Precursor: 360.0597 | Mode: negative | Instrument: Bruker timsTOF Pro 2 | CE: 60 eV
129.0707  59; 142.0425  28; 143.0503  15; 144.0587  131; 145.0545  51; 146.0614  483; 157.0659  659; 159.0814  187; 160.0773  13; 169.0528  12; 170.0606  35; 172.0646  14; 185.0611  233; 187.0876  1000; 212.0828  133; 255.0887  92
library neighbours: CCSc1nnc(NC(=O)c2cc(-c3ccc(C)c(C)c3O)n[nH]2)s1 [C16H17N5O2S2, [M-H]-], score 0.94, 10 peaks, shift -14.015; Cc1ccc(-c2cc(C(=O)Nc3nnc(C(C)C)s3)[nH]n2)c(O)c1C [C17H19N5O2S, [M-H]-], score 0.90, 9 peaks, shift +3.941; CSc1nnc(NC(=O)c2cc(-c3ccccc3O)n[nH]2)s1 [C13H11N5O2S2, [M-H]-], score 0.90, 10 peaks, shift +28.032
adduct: [M-H]-
neutral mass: 361.0667
formula: C15H15N5O2S2
groups: amide, phenol, thioether, benzene ring, pyrazole
smiles: CSc1nnc(NC(=O)c2cc(-c3cc(C)cc(C)c3O)n[nH]2)s1
name: 3-(2-hydroxy-3,5-dimethylphenyl)-N-[5-(methylsulfanyl)-1,3,4-thiadiazol-2-yl]-1H-pyrazole-5-carboxamide
